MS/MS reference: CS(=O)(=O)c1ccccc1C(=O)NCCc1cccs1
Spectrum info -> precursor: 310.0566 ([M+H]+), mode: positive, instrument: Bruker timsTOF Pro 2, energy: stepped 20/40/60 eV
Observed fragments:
+++ (over 30%): 183.012 | ++ (5 to 30%): 104.026 / 111.027 | + (up to 5%): 76.031 / 80.026 / 81.033 / 91.054 / 92.026 / 109.029 / 121.029 / 151.993 / 185.008
